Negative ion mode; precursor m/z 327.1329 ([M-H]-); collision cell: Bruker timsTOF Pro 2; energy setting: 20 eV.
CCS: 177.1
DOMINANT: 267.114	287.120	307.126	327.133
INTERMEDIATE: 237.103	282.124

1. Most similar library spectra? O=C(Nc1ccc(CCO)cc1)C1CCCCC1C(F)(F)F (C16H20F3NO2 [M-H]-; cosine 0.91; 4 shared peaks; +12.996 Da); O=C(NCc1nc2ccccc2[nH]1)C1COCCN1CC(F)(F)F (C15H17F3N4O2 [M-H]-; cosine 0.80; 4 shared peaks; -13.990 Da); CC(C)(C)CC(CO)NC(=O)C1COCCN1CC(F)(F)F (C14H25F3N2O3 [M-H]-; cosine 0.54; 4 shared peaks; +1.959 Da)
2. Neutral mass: 328.1399
3. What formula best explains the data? C16H19F3N2O2
4. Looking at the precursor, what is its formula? C16H18F3N2O2-
5. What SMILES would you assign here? O=C(Nc1cnc2c(c1)COCC2)C1CCCCC1C(F)(F)F
